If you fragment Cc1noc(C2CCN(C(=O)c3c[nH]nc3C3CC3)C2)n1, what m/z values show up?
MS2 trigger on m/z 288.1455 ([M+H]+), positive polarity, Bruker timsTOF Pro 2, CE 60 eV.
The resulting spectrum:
77.0389	23
78.0334	30
80.0498	999
90.0348	68
92.0371	39
107.0607	284
108.0447	37
125.0714	43
135.0558	98
154.0991	26
Collision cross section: 167.3
